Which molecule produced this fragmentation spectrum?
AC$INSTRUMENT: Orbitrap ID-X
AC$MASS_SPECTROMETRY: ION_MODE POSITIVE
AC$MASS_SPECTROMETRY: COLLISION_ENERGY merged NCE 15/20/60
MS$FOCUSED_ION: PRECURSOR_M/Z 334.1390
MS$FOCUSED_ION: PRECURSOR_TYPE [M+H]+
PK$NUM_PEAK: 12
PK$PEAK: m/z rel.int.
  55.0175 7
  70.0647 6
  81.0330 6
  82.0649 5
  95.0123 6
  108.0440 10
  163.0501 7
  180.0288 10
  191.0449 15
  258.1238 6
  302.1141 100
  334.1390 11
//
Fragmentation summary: 302.1141 C15H16N3O4+, 191.0449 C9H7N2O3+, 108.0440 C6H6NO+. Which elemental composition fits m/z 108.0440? C6H6NO+. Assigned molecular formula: C16H19N3O5. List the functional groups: amide; methoxy; carbamate; piperidine; furan. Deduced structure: COC(=O)N1CCC(CNC(=O)c2cc(-c3ccco3)on2)CC1.
